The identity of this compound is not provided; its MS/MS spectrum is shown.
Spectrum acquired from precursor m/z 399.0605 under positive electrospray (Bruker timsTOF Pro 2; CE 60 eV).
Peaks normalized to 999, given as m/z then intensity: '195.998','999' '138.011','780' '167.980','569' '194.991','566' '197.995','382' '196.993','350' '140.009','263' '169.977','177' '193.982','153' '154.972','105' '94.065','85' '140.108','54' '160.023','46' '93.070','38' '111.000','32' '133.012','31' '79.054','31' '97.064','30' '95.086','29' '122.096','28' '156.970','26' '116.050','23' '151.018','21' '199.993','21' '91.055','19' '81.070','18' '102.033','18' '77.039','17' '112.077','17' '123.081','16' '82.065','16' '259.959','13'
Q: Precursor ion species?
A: [M+H]+
Q: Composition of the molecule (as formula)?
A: C17H19ClN2O3S2
Q: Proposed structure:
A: O=S(=O)(c1csc(-c2ccc(Cl)cc2)n1)N1CCC2(CCOCC2)C1
